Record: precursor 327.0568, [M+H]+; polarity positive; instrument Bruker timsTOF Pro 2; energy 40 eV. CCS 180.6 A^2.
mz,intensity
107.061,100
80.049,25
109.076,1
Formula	C14H15ClN2O3S
Name	5-chloro-2-methoxy-4-methyl-N-[(pyridin-4-yl)methyl]benzene-1-sulfonamide
Smiles	n1ccc(CNS(=O)(=O)c2cc(Cl)c(C)cc2OC)cc1
